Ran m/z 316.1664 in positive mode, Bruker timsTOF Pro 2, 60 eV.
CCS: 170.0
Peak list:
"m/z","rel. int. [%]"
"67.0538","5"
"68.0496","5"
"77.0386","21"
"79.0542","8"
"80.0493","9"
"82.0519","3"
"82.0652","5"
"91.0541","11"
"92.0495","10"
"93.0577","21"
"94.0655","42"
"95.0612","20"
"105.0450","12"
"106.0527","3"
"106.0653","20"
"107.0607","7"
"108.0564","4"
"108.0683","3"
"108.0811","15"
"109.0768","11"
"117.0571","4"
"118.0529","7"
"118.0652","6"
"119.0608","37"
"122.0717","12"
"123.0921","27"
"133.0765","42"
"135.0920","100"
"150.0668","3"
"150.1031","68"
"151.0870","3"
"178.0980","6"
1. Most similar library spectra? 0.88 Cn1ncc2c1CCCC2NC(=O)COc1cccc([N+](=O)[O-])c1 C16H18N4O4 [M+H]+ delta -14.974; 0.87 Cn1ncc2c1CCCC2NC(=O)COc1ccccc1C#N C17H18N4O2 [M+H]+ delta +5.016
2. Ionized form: [M+H]+
3. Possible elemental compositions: C17H21N3O3 (+2.6 ppm), C9H26ClN7OS (-5.3 ppm), C12H27FNO5P (-6.2 ppm), C12H27F2N3S2 (-7.4 ppm); 33 CHNOPSFCl formulas within 10 ppm
4. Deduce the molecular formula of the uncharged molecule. C17H21N3O3
5. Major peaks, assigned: 150.1031 C8H12N3+, 135.0920 C8H11N2+, 133.0765 C8H9N2+, 123.0921 C7H11N2+, 119.0608 C7H7N2+, 94.0655 C6H8N+, 93.0577 C6H7N+, 77.0386 C6H5+
6. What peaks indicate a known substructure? 77.0386 = phenyl
7. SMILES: COc1ccc(OCC(=O)NC2CCCc3c2cnn3C)cc1
